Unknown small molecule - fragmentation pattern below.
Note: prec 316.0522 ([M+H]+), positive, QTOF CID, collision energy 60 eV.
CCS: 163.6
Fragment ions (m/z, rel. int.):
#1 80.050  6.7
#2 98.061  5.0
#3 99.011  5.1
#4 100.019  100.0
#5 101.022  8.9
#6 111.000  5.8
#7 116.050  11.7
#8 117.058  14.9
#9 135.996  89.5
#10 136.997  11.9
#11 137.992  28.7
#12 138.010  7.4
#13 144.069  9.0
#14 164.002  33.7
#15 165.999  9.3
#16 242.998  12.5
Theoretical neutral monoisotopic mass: 315.0444. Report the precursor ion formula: C12H15ClN3O3S+. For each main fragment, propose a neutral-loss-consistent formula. 242.998 C9H8ClN2O2S+; 138.010 C7H5ClN+; 111.000 C4H3N2S+; 100.019 C7H2N+; 98.061 C5H8NO+; 80.050 C5H6N+. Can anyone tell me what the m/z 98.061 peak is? C5H8NO+. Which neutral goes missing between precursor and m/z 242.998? C3H7NO. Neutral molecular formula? C12H14ClN3O3S. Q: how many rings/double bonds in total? 7. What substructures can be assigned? primary amine, nitrile, sulfonamide, benzene ring, morpholine, aryl chloride. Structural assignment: N#Cc1c(Cl)cccc1S(=O)(=O)N1CCOC(CN)C1.
